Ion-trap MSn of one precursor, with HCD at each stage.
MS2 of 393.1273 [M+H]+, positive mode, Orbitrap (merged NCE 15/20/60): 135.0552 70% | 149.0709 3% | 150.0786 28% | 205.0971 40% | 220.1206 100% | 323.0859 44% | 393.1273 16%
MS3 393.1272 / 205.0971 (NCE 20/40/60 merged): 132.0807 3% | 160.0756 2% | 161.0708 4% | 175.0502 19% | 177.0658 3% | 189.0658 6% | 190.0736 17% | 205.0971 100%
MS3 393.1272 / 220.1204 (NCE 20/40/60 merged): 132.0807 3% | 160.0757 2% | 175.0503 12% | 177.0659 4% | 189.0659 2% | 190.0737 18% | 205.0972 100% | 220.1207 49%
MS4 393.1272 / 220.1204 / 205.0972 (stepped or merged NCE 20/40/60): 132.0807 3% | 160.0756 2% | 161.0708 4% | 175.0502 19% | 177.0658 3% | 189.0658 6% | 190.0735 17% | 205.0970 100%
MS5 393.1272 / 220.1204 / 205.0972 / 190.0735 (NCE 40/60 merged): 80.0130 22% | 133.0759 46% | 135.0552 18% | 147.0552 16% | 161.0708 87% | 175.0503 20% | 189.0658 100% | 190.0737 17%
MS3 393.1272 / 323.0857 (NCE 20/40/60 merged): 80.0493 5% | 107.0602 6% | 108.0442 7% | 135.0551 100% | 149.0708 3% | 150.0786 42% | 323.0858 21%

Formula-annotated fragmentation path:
C19H22FN2O4S+, minus C8H9FO2S gives C11H13N2O2+
C19H22FN2O4S+, minus C7H6FO2S gives C12H16N2O2+, minus CH3 gives C11H13N2O2+, minus CH3 gives C10H10N2O2+
C19H22FN2O4S+, minus C4H6O gives C15H16FN2O3S+
Formula:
C19H21FN2O4S
Translate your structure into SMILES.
Cc1cc(F)ccc1S(=O)(=O)Nc1ccc2c(c1)N(C)C(=O)C(C)(C)CO2
